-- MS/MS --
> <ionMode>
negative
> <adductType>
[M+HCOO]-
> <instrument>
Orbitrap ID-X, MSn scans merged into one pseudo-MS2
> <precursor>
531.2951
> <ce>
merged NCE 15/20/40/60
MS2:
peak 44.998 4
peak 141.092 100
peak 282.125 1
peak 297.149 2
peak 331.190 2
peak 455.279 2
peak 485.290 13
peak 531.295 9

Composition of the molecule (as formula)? C29H42O6
Deduce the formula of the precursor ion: C30H43O8-
Annotated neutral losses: CH2O2 (formic acid from the adduct) to 485.290
What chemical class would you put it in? Lipids and lipid-like molecules > Steroids and steroid derivatives > Pregnane steroids
Q: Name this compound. Hydrocortisone cypionate
Inferred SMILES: CC12CCC(=O)C=C1CCC1C2C(O)CC2(C)C1CCC2(O)C(=O)COC(=O)CCC1CCCC1
